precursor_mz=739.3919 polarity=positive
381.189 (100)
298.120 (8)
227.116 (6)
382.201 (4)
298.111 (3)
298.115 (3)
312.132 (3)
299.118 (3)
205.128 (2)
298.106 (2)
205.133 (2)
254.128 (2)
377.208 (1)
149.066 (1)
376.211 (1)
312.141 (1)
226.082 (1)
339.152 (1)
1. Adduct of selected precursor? [2M+Na]+
2. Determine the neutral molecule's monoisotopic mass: 358.2005
3. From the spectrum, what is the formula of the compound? C19H26N4O3
4. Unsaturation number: 9
5. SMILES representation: Cc1cccc(NC(=O)CN(C)CC(=O)Nc2cc(C(C)C)no2)c1C
6. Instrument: Bruker timsTOF Pro 2
7. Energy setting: 20/40/60 eV combined
8. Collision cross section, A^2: 270.8
